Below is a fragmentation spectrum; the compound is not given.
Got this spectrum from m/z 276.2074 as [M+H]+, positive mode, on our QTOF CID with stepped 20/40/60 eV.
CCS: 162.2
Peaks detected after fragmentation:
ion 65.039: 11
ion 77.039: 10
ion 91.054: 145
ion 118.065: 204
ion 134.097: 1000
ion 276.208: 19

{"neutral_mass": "275.1998", "precursor_ion": "C16H26N3O+", "fragments": "134.097 C9H12N+, 118.065 C8H8N+, 91.054 C7H7+", "diagnostic_ions": "91.054 = benzyl/tropylium", "formula": "C16H25N3O", "rdbe": "6", "groups": "amide, secondary amine, aniline nitrogen, benzene ring", "smiles": "CN(C)c1ccccc1CNC1(C(N)=O)CCCCC1"}
